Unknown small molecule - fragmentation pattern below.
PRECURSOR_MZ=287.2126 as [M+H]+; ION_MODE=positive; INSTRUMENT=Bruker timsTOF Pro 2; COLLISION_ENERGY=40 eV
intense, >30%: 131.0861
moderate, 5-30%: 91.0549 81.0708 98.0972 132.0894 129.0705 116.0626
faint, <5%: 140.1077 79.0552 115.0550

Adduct [M+H]+ -> M = 287.2126 - 1.0073 = 286.2053 Da
Got 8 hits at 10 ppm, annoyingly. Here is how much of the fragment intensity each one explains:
C15H27FN2O2 -1.2 ppm, 7%
C18H26N2O +2.8 ppm, 88%
C11H23FN8 +8.2 ppm, 23%
Note: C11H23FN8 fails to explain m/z 140.1077, but C18H26N2O accounts for it as C8H14NO+.
Best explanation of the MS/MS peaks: C18H26N2O (+2.8 ppm, RDBE 7).
Assign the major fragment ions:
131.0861 C10H11+, loss of C8H16N2O
129.0705 C10H9+, loss of C8H18N2O
98.0972 C6H12N+, loss of C12H15NO
91.0549 C7H7+, loss of C11H20N2O; benzyl/tropylium
81.0708 C6H9+, loss of C12H18N2O
Matched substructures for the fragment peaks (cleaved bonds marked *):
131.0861 *CC1CCc2ccccc21
129.0705 *CC1CCc2ccccc21
91.0549 *Cc1ccccc1*
81.0708 *C1CCC(*)CC1
Answer: C18H26N2O, CC(=O)NC1CCC(NCC2CCc3ccccc32)CC1
